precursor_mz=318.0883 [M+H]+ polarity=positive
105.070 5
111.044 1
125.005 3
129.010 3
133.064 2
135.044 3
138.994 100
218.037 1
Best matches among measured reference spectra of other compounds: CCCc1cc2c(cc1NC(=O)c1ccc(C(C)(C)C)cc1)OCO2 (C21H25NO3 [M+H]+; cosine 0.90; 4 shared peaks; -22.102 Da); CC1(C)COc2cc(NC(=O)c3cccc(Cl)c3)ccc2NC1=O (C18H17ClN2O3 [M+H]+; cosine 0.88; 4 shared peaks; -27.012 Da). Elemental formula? C17H16ClNO3. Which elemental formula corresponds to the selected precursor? C17H17ClNO3+. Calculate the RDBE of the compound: 10. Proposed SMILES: CCCc1cc2c(cc1NC(=O)c1ccccc1Cl)OCO2. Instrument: Orbitrap ID-X. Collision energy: NCE 60.
